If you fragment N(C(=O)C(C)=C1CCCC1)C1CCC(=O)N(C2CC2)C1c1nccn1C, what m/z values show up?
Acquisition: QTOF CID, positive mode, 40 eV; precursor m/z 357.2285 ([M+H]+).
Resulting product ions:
67.0543,0.10 / 83.0603,0.07 / 95.0858,1.00 / 123.0809,0.59 / 150.1028,0.11 / 178.0978,0.24 / 179.0819,0.09 / 218.1299,0.13
